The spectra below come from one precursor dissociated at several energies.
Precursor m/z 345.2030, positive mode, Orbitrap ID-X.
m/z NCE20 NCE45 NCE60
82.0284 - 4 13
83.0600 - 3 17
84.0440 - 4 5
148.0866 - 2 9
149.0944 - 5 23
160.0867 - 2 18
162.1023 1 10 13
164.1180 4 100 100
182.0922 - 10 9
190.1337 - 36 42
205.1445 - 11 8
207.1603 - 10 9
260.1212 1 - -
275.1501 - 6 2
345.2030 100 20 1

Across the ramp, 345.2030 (C17H25N6O2+) is the base peak at the low end and 164.1180 (C9H14N3+) at the high end.
1. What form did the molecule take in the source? [M+H]+
2. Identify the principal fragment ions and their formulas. 207.1603 C11H19N4+; 205.1445 C11H17N4+; 190.1337 C11H16N3+; 164.1180 C9H14N3+; 162.1023 C9H12N3+; 160.0867 C9H10N3+; 149.0944 C8H11N3+; 83.0600 C4H7N2+
3. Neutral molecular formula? C17H24N6O2
4. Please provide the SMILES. CCc1c(C)ncnc1N1CCN(c2cc(=O)n(C)c(=O)n2C)CC1
